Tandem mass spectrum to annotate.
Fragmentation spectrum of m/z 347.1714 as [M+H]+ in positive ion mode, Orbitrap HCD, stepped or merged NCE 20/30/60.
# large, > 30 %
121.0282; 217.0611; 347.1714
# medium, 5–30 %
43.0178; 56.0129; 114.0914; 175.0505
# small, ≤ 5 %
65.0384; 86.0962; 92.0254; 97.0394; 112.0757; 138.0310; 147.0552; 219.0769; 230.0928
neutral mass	346.1641
precursor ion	C17H23N4O4+
formula	C17H22N4O4
rdbe	9
smiles	n1c(COc2ccccc2C(=O)NCC2CN(C)CCO2)noc1C
